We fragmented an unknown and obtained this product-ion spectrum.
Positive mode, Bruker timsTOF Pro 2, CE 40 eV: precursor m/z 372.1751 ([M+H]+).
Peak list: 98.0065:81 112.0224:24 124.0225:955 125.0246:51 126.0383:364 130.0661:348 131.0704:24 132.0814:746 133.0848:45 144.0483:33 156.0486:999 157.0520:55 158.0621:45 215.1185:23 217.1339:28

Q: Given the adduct [M+H]+, what is the neutral mass? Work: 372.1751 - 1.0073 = 371.1678 Da.
10 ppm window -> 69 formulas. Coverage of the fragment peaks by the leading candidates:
C17H26FN3O3S -0.2 ppm, 100%
C18H30NO3PS -1.6 ppm, 96%
C20H25N3O2S +2.9 ppm, 97%
Peak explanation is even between C20H25N3O2S and C17H26FN3O3S. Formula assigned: C20H25N3O2S (+2.9 ppm, RDBE 10).
Explained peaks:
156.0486 C7H10NOS+, loss of C13H16N2O
144.0483 C6H10NOS+, loss of C14H16N2O
132.0814 C9H10N+, loss of C11H16N2O2S
130.0661 C9H8N+, loss of C11H18N2O2S
126.0383 C6H8NS+, loss of C14H18N2O2
124.0225 C6H6NS+, loss of C14H20N2O2
98.0065 C4H4NS+, loss of C16H22N2O2
The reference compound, COCCc1ncc(CN2Cc3ccccc3CC2C(=O)NC2CC2)s1, has the formula C20H25N3O2S.
